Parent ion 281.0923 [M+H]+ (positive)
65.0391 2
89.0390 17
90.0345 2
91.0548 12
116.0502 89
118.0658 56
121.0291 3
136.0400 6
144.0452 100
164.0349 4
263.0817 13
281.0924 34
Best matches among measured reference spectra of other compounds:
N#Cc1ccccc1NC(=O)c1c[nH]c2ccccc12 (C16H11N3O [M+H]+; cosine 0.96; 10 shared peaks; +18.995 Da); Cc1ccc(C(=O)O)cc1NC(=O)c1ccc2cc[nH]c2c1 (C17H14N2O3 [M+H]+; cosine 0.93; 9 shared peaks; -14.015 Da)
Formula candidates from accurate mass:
C9H17F4O3P (-0.4 ppm), C16H12N2O3 (+0.8 ppm), C8H16N4O5S (+3.2 ppm), C10H13N6O2P (+4.5 ppm), C14H17O4P (-5.1 ppm); 36 CHNOPSFCl formulas within 10 ppm
Q: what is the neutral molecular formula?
C16H12N2O3
Identify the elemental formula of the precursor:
C16H13N2O3+
Resolved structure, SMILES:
C(=O)(Nc1cccc(C(=O)O)c1)c1ccc2[nH]ccc2c1
Can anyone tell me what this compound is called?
3-(1H-indole-5-amido)benzoic acid
Instrument:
Bruker timsTOF Pro 2
CE:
stepped 20/40/60 eV
Collision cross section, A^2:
168.2
